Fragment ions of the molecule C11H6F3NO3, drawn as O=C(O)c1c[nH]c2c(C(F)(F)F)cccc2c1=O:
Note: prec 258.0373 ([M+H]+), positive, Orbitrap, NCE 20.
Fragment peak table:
* 220.0208 ; intensité 2 (C11H4F2NO2+)
* 240.0268 ; intensité 16 (C11H5F3NO2+)
* 258.0372 ; intensité 100 (C11H7F3NO3+)
